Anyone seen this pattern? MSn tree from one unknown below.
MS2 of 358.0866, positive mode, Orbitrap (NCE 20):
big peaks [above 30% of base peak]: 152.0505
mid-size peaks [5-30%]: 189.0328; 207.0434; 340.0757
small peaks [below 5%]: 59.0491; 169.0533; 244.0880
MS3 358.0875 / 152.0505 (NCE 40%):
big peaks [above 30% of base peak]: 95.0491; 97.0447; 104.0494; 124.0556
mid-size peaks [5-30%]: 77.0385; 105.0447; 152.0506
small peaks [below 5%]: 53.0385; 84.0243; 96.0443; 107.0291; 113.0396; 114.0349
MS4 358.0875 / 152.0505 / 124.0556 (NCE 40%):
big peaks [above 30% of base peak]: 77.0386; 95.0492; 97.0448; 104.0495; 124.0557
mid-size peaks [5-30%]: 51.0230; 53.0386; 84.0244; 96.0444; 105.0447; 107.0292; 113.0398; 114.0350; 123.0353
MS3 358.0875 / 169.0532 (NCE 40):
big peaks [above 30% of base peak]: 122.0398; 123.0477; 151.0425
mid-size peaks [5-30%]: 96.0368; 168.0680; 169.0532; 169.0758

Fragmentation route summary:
C14H17FN3O5S+, minus C6H10N2O4S gives C8H7FNO+, minus CO gives C7H7FN+
Adduct	[M+H]+
Formula	C14H16FN3O5S
Smiles	COCCn1cc(S(=O)(=O)Nc2c(F)ccc(C)c2C(=O)O)cn1
